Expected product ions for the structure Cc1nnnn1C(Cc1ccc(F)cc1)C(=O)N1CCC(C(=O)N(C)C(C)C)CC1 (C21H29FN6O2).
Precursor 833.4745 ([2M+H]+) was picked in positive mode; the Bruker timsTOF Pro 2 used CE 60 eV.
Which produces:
- 74.0967: 12% "C4H12N+"
- 168.1381: 19% "C10H18NO+"
- 183.1498: 53% "C10H19N2O+"
- 185.1644: 27% "C10H21N2O+"
- 205.0770: 31%
- 206.1394: 18% "C10H16N5+"
- 211.1439: 39% "C11H19N2O2+"
- 224.1759: 100%
CCS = 288.2
